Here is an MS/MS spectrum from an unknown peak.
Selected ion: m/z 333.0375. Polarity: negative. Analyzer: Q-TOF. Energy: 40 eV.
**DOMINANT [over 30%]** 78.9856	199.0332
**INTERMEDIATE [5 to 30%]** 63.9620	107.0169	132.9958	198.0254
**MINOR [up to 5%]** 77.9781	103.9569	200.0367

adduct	[M-H]-
formula	C15H14N2O3S2
smiles	CCS(=O)(=O)CC(=O)Nc1nc2c(ccc3ccccc32)s1
